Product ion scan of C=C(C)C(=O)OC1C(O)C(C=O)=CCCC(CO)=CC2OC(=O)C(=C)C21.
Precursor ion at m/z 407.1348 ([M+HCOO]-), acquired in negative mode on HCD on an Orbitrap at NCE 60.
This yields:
major	44.9978
moderate	85.0292, 95.0499
minor	93.0343, 157.0656, 183.0811
